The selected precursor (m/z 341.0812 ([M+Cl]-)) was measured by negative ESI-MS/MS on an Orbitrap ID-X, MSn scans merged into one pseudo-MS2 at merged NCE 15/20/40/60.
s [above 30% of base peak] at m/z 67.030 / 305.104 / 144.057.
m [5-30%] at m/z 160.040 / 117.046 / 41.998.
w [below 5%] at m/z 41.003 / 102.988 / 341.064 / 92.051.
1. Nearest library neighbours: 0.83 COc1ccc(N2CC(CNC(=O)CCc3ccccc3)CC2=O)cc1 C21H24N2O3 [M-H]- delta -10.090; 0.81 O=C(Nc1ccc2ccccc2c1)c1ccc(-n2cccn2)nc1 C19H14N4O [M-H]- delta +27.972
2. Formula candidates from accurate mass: C17H14N4O2 (+0.4 ppm), C10H19F4N2O2P (-0.7 ppm), C9H15F5N4O2 (+0.9 ppm); 24 CHNOPSFCl formulas within 5 ppm
3. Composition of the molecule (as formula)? C17H14N4O2
4. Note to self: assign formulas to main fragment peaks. 305.104 C17H13N4O2-; 160.040 C9H6NO2-; 144.057 C8H6N3-; 67.030 C3H3N2-; 41.998 CNO-
5. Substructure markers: 41.998 = cyanate
6. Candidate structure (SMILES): O=C(C)c1cccc(NC(=O)c2ccc(-n3cccn3)nc2)c1
